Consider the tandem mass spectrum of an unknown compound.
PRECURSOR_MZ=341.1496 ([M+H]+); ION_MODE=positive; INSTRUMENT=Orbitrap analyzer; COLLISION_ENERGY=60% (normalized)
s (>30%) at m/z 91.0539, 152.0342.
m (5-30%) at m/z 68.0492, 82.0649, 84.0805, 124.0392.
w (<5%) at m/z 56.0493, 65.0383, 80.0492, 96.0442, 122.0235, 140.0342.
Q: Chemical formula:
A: C19H20N2O4
Q: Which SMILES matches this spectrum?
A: O=C(O)c1cncc(C(=O)N2CCC(COCc3ccccc3)C2)c1
